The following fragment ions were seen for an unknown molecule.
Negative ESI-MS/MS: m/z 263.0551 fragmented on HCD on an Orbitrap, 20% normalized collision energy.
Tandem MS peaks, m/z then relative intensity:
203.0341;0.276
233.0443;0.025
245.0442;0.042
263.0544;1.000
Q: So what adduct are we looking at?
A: [M-H]-
Q: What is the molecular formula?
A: C13H12O6
Q: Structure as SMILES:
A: O=c1c2c(oc3cc(O)c(O)cc13)CC(C)(O)OC2
Q: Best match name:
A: Penialidin F
